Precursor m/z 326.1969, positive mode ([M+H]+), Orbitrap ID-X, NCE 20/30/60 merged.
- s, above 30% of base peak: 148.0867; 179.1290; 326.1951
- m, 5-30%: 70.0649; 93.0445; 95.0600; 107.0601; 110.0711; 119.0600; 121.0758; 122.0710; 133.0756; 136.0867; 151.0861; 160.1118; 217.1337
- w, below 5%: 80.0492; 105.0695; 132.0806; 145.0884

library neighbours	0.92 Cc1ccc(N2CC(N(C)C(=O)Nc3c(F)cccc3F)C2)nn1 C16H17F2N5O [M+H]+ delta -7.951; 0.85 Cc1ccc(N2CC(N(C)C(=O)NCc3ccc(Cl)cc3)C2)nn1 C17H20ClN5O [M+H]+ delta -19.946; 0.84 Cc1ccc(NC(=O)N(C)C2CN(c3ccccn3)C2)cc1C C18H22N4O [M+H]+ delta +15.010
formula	C18H23N5O
smiles	n1nc(C)ccc1N1CC(N(C)C(=O)Nc2cc(C)cc(C)c2)C1
